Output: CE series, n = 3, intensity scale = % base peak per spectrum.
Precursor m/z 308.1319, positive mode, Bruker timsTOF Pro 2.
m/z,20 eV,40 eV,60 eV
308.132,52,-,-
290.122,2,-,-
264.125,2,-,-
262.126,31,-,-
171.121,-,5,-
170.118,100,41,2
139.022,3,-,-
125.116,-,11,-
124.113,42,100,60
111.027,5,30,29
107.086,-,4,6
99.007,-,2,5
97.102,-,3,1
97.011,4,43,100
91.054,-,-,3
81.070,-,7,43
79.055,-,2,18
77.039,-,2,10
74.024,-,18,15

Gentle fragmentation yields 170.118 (C9H16NO2+) as the main ion, while stronger fragmentation makes 97.011 (C5H5S+) the main ion.
Q: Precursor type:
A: [M+H]+
Q: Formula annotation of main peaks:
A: 262.126 C15H20NOS+; 170.118 C9H16NO2+; 124.113 C8H14N+; 111.027 C6H7S+; 97.011 C5H5S+; 81.070 C6H9+; 79.055 C6H7+; 77.039 C6H5+
Q: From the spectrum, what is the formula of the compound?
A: C16H21NO3S
Q: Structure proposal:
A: C1C2CCCCC2N(C(=O)CCc2ccsc2)C1C(=O)O
Q: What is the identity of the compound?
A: 1-[3-(thiophen-3-yl)propanoyl]-octahydro-1H-indole-2-carboxylic acid
